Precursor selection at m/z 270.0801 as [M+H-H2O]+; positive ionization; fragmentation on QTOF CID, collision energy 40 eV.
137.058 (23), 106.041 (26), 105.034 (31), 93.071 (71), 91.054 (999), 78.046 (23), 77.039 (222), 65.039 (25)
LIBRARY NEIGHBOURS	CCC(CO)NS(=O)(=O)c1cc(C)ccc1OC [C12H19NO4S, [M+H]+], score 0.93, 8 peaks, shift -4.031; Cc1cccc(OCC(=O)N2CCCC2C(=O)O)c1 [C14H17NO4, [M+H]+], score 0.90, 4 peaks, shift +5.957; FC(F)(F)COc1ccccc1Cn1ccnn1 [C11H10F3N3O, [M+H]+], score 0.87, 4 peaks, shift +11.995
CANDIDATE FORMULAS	C12H17NO5S (+2.2 ppm), C13H18FNOS2 (+7.0 ppm), C16H9N5O (+9.3 ppm); 34 CHNOPSFCl formulas within 10 ppm
FORMULA	C12H17NO5S
FRAGMENTS	93.071 C7H9+; 91.054 C7H7+; 77.039 C6H5+
SMILES	COc1ccc(C)cc1S(=O)(=O)NCCCC(=O)O
